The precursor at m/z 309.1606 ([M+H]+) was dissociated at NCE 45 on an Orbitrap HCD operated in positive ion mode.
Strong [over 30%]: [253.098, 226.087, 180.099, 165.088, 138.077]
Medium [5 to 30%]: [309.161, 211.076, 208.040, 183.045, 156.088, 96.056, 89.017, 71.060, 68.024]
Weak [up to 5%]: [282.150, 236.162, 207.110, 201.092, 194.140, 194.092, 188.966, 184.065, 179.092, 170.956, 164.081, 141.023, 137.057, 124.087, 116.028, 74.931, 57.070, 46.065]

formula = C12H20N8S
smiles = CCC(C)Nc1nc(N(C)C)nc(-n2cnc(SC)n2)n1
name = N4-(BUTAN-2-YL)-N2,N2-DIMETHYL-6-[3-(METHYLSULFANYL)-1H-1,2,4-TRIAZOL-1-YL]-1,3,5-TRIAZINE-2,4-DIAMINE
